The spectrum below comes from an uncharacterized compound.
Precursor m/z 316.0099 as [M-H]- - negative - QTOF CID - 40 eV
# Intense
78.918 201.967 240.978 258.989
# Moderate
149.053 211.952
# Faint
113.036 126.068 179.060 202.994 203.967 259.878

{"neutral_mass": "317.0175", "precursor_ion": "C11H12BrFN3O2-", "fragments": "258.989 C9H9BrFN2O-; 240.978 C9H7BrFN2-; 211.952 C8H4BrFN-; 201.967 C7H6BrFN-; 149.053 C8H6FN2-; 78.918 Br-", "diagnostic_ions": "78.918 = bromide", "formula": "C11H13BrFN3O2", "rdbe": "6", "groups": "amide, urea, benzene ring, aryl fluoride, aryl bromide", "smiles": "CNC(=O)NCC(=O)Nc1cc(Br)c(F)cc1C"}
